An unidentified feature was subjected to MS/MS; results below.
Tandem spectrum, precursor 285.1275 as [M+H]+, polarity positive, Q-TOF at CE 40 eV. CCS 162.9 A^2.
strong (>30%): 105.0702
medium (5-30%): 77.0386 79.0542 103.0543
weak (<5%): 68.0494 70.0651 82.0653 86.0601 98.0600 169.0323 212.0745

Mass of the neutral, [M+H]+ basis: 285.1275 - 1.0073 = 284.1202 Da
Taking C13H20N2O3S from the 29 candidates at 10 ppm (+2.7 ppm error, RDBE 5).
Product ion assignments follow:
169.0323 C8H9O2S+, loss of C5H12N2O
105.0702 C8H9+, loss of C5H12N2O3S
103.0543 C8H7+, loss of C5H14N2O3S
86.0601 C4H8NO+, loss of C9H13NO2S
77.0386 C6H5+, loss of C7H16N2O3S; phenyl
Matched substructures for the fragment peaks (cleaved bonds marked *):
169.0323 *S(=O)(=O)c1ccc(C)cc1C
105.0702 *c1ccc(C)cc1C
103.0543 *c1ccc(C)cc1C
Formula C13H20N2O3S - structure Cc1ccc(S(=O)(=O)N2CCOC(CN)C2)c(C)c1.
